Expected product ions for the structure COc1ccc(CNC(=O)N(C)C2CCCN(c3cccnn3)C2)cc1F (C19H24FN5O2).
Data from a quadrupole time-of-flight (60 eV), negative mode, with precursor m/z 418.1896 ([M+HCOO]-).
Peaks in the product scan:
[
94.0411   51
96.0330   9
105.0337   11
108.0555   27
110.0167   15
125.0405   100
136.0182   22
137.0391   9
164.0522   21
165.0229   17
191.1294   11
199.0424   8
]
